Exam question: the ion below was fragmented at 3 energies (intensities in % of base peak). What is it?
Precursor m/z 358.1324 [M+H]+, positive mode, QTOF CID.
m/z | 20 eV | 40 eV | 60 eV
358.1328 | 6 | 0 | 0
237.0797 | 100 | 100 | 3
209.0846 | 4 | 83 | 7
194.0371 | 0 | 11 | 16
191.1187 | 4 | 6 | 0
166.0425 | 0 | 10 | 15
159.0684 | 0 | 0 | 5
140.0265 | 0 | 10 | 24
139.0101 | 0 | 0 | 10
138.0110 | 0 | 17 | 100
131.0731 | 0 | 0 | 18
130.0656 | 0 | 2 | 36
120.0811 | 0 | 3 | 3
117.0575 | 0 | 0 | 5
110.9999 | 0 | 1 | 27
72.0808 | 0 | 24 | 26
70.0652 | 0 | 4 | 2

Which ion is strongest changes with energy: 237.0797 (C12H14ClN2O+) at the low end, 138.0110 (C7H5ClN+) at the high end.
- Key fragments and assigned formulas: 237.0797 C12H14ClN2O+; 209.0846 C11H14ClN2+; 194.0371 C10H9ClNO+; 166.0425 C9H9ClN+; 140.0265 C7H7ClN+; 138.0110 C7H5ClN+; 131.0731 C9H9N+; 130.0656 C9H8N+
- Molecular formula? C19H20ClN3O2
- Write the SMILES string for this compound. CN(CC(=O)Nc1ccccc1)C1CCN(c2ccccc2Cl)C1=O
